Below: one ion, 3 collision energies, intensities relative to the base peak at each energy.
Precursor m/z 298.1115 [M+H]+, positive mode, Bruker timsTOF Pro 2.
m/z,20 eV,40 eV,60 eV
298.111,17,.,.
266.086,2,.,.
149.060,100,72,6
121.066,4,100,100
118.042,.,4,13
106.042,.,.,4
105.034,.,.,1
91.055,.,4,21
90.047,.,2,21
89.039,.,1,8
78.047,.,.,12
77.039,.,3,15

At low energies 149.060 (C9H9O2+) dominates the spectrum; 121.066 (C8H9O+) does so at high energies.
{"fragments": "149.060 C9H9O2+, 121.066 C8H9O+, 118.042 C8H6O+, 91.055 C7H7+, 90.047 C7H6+, 78.047 C6H6+, 77.039 C6H5+", "formula": "C14H19NO4S", "smiles": "C1(N(C)Cc2ccc(C(=O)OC)cc2)CCS(=O)(=O)C1"}
